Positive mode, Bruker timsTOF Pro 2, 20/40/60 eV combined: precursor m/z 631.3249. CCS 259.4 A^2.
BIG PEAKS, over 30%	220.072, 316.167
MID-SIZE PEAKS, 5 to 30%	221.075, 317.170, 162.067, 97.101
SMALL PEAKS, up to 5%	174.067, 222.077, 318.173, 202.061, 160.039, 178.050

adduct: [2M+H]+
formula: C17H21N3O3
fragments: 316.167 C17H22N3O3+; 220.072 C10H10N3O3+; 162.067 C8H8N3O+; 97.101 C7H13+
smiles: CC1CCCC(OCC(=O)Nc2cccc(-c3nnco3)c2)C1
